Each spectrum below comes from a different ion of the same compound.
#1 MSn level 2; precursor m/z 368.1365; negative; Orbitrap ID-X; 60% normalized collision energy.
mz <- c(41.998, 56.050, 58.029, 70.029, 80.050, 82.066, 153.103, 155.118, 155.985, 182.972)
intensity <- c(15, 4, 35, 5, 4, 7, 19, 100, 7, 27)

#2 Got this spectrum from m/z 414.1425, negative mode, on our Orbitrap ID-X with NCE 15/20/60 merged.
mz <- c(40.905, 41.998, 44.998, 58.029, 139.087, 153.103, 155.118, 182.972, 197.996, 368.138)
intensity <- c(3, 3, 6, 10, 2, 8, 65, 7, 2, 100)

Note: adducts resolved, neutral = 369.1438 from 368.1365 as [M-H]-, 369.1443 from 414.1425 as [M+HCOO]-.
{"formula": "C17H24ClN3O4", "fragments": "from the [M+HCOO]- precursor, 368.138 C17H23ClN3O4-; 155.118 C8H15N2O-; 153.103 C8H13N2O-; 58.029 C2H4NO-; 41.998 CNO-", "smiles": "c1(Cl)cc(OC)c(NC(=O)N2CCCC(CNC(C)=O)C2)cc1OC"}
